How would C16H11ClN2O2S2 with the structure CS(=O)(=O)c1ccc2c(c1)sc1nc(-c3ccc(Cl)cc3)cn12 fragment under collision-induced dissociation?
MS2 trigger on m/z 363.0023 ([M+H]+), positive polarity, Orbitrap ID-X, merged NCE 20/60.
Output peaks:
Dominant, above 30% of base peak at m/z 284.0170 [C15H9ClN2S+], 363.0021 [C16H12ClN2O2S2+].
Intermediate, 5-30% at m/z 316.0069, 249.0481 [C15H9N2S+], 222.0373.
Minor, below 5% at m/z 283.0095 [C15H8ClN2S+].
